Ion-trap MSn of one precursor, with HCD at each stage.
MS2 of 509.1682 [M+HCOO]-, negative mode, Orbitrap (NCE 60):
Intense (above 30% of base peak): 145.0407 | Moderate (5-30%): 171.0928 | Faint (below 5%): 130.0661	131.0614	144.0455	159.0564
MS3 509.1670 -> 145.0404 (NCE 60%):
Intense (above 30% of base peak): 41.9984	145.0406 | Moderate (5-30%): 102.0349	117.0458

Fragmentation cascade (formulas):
C25H25N4O8- -(C17H20N2O7)-> C8H5N2O-
Which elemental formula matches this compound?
C24H24N4O6
Molecular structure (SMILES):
c12ccccc1c(=O)n(C(CC1(O)c3ccccc3N3C(=O)C(C)(C)N(O)C31)C(=O)OC)cn2
Known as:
Tryptoquivaline R
